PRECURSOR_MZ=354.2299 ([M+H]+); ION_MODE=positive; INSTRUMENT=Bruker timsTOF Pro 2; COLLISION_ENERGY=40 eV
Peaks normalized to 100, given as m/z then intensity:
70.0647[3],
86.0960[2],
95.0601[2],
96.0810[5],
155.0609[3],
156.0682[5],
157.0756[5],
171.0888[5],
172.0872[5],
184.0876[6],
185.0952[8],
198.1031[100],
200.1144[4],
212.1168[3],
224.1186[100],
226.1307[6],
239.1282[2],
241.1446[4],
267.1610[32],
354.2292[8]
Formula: C20H27N5O
Smiles: CCCNC(=O)C(C)N1CCN(c2ccnc(-c3ccccc3)n2)CC1
